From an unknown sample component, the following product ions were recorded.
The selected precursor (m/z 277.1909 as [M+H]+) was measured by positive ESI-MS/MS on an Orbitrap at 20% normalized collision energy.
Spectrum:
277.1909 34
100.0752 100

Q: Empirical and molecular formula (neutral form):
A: C16H24N2O2
Q: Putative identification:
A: Molindone
Q: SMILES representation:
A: CCc1c(C)[nH]c2c1C(=O)C(CN1CCOCC1)CC2
